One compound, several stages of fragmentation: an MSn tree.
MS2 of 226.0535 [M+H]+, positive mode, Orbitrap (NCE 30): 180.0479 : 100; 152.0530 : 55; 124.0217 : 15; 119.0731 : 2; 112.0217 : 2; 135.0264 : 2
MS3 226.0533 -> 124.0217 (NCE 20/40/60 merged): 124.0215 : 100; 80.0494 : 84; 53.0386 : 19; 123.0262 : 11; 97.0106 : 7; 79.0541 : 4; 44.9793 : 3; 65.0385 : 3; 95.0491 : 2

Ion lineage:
C10H12NO3S+ -(C4H6O3)-> C6H6NS+
formula: C10H11NO3S
smiles: O=C(O)CN1C(=O)CCCc2sccc21
name: 2-{5-oxo-4H,5H,6H,7H,8H-thieno[3,2-b]azepin-4-yl}acetic acid
